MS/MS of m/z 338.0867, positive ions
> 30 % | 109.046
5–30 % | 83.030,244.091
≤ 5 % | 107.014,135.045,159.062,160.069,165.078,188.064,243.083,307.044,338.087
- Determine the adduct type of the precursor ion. [M+H]+
- State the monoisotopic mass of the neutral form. 337.0784
- Deduce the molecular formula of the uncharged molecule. C16H16FNO4S
- What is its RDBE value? 9
- Enter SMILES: CN(Cc1ccccc1F)S(=O)(=O)c1ccc2c(c1)OCCO2
- Known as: N-[(2-fluorophenyl)methyl]-N-methyl-2,3-dihydro-1,4-benzodioxine-6-sulfonamide
- Instrument: Bruker timsTOF Pro 2
- Energy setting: stepped 20/40/60 eV
- CCS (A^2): 170.0
